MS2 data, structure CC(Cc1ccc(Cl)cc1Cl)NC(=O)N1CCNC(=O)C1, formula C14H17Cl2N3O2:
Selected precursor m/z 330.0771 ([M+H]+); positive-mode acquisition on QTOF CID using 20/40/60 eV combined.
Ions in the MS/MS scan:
mz = { 73.076,99.056,101.071,123.000,127.051,144.077,158.977,187.008,330.078 };
I = { 12,50,15,2,17,23,100,15,34 };
